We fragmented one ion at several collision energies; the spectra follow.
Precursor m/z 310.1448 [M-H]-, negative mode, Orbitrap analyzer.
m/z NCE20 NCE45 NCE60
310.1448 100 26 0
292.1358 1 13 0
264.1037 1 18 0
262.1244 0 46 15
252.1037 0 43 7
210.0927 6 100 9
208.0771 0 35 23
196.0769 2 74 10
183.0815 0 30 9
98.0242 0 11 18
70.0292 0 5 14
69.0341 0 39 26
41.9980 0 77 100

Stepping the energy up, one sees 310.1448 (C19H20NO3-) lose its lead to 41.9980 (CNO-).
Which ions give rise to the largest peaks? 292.1358 C19H18NO2-; 264.1037 C17H14NO2-; 262.1244 C18H16NO-; 252.1037 C16H14NO2-; 210.0927 C14H12NO-; 208.0771 C14H10NO-; 196.0769 C13H10NO-; 183.0815 C13H11O-. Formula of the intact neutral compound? C19H21NO3. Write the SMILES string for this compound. O=C(NCC1(O)CCOCC1)c1ccc(-c2ccccc2)cc1.
